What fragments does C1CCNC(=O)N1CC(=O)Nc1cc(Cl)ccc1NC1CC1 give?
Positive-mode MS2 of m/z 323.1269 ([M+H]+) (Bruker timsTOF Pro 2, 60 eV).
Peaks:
Masse 70.065, Int. 0.068 C4H8N+ / Masse 113.072, Int. 1.000 C5H9N2O+ / Masse 155.061, Int. 0.066 C10H7N2+ / Masse 168.068, Int. 0.047 C11H8N2+ / Masse 169.077, Int. 0.055 / Masse 190.029, Int. 0.091 / Masse 203.037, Int. 0.044 C11H8ClN2+
Ion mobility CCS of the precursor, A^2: 173.2
